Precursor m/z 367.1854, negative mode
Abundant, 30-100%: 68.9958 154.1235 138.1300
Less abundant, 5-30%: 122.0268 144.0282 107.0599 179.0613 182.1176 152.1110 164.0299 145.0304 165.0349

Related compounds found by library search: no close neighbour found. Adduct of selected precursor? [M+HCOO]-. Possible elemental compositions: C15H25F3N2O2 (+1.2 ppm), C18H27FN2S (-2.2 ppm), C17H32ClFS (-7.9 ppm), C21H23FN2 (+8.3 ppm); 23 CHNOPSFCl formulas within 10 ppm. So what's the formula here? C15H25F3N2O2. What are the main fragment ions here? 154.1235 C9H16NO-; 138.1300 C9H16N-; 68.9958 CF3-. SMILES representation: CC(C)(C)C1CCN(C(=O)NC(C2CC2)C(F)(F)F)CC1O. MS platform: Bruker timsTOF Pro 2. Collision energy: 60 eV. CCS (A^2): 180.6.
